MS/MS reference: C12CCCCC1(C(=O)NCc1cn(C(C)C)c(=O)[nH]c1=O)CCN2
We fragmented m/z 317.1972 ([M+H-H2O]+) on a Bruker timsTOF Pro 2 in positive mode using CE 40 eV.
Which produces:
m/z:112.077; intensity:100
m/z:118.064; intensity:13
m/z:189.103; intensity:21
CCS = 170.1
